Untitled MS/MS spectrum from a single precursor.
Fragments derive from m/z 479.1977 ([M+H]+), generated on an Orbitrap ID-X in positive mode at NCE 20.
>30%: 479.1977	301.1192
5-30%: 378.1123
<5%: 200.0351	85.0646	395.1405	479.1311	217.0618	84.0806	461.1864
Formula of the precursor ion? C30H27N2O4+
Peak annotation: 378.1123 C25H16NO3+; 301.1192 C16H17N2O4+; 200.0351 C11H6NO3+; 85.0646 C5H9O+
Going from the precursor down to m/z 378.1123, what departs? C5H11NO
What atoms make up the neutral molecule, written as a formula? C30H26N2O4
Output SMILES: O=C(NCC1CCCO1)c1cccc(N2C(=O)C3C4c5ccccc5C(c5ccccc54)C3C2=O)c1
